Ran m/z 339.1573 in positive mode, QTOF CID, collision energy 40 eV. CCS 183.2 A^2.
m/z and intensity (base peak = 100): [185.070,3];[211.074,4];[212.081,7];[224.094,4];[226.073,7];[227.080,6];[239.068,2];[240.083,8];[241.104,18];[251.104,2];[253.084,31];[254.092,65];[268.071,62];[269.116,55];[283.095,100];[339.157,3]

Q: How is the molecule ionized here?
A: [M+H]+
Q: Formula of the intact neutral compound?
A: C17H18N6O2
Q: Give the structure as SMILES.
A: CN1C(=O)C(C)(C)COc2ccc(Nc3ncnc4[nH]ncc34)cc21
Q: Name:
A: 3,3,5-trimethyl-7-({1H-pyrazolo[3,4-d]pyrimidin-4-yl}amino)-2,3,4,5-tetrahydro-1,5-benzoxazepin-4-one
